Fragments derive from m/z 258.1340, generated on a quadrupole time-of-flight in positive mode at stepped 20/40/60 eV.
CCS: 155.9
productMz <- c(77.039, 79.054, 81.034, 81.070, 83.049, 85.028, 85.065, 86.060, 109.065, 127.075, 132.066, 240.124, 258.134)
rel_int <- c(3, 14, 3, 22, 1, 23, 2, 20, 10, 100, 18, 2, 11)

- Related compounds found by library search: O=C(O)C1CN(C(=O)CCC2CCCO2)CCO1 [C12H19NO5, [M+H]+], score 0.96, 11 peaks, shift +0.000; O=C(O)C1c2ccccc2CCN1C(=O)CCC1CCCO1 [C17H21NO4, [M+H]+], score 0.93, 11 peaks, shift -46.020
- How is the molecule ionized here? [M+H]+
- If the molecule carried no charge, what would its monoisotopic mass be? 257.1263
- Which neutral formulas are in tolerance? C12H19NO5 (+1.6 ppm), C13H23NS2 (-1.8 ppm), C9H20FNO6 (-2.9 ppm), C13H20FNOS (+6.8 ppm), C10H16FN5O2 (-8.1 ppm); 9 CHNOPSFCl formulas within 10 ppm
- Composition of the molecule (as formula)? C12H19NO5
- Assigned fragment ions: 127.075 C7H11O2+; 85.028 C4H5O2+; 81.070 C6H9+
- Structural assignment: O=C(O)C1COCCN1C(=O)CCC1CCCO1
